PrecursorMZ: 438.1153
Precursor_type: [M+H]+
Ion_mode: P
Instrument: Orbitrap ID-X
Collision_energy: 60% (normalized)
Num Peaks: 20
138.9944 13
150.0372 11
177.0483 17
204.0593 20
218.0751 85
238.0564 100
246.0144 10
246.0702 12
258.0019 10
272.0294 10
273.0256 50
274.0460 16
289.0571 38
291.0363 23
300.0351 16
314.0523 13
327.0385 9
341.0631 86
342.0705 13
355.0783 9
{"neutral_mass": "437.1077", "precursor_ion": "C22H21ClN5OS+", "fragments": "341.0631 C17H14ClN4S+, 289.0571 C15H14ClN2S+, 218.0751 C11H12N3S+", "formula": "C22H20ClN5OS", "rdbe": "15", "groups": "amide, benzene ring, thiophene, aryl chloride, alkyne", "smiles": "c1cc(C2=NC(CC(=O)NCC#C)c3nnc(C)n3-c3sc(C)c(C)c32)ccc1Cl", "name": "(+)-JQ1 PA"}
